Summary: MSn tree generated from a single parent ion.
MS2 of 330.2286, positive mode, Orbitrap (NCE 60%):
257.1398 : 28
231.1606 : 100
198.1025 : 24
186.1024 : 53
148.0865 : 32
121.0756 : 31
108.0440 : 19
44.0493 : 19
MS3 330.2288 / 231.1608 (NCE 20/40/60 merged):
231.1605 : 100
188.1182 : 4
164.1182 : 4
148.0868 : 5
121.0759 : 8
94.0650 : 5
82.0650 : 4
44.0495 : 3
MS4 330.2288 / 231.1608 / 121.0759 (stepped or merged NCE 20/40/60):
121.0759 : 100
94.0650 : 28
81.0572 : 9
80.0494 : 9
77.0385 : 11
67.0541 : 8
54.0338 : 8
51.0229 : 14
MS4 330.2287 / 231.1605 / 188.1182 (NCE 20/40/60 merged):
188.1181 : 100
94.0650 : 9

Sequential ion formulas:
C18H28N5O+, minus C5H9NO gives C13H19N4+, minus C6H10N2 gives C7H9N2+
C18H28N5O+, minus C5H9NO gives C13H19N4+, minus C2H5N gives C11H14N3+
Question: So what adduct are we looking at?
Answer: [M+H]+
Question: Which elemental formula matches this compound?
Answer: C18H27N5O
Question: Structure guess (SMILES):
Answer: C12CN(C(=O)NC(C)(C)C)CC1CN(c1ccc(C3CC3)nn1)C2
